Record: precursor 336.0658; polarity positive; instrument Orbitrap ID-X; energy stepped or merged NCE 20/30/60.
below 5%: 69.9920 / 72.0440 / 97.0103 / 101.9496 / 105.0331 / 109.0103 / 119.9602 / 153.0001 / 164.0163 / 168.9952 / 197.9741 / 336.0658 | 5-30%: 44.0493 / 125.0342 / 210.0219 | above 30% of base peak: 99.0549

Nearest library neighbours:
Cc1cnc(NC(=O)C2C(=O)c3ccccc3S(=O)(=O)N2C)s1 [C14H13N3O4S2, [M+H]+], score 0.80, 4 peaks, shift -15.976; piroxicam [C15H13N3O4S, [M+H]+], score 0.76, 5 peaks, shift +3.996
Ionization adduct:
[M+H]+
What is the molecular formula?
C14H13N3O5S
Superclass/class:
Organoheterocyclic compounds / Benzothiazines
Elucidated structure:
Cc1cc(NC(=O)C2=C(O)c3ccccc3S(=O)(=O)N2C)no1
Molecule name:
isoxicam
